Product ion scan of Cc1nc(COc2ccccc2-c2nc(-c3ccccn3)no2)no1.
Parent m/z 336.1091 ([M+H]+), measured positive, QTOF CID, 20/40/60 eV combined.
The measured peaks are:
78.035 8
92.026 9
93.034 8
120.021 7
121.029 73
132.056 4
175.051 9
217.062 29
239.070 14
336.110 100
Collision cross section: 170.8
